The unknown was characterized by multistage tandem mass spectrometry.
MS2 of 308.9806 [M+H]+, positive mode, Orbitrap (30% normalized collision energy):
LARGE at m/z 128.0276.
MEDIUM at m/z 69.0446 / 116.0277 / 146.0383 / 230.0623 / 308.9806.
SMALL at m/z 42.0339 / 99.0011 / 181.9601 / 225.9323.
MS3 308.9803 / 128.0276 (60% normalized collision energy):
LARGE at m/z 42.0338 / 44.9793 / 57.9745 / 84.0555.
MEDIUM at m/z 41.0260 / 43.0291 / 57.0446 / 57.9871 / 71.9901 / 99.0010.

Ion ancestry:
C11H10BrN4S+, minus C7H4BrN gives C4H6N3S+
- State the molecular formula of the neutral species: C11H9BrN4S
- Inferred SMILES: Cc1nnc2n1N=C(c1ccc(Br)cc1)CS2
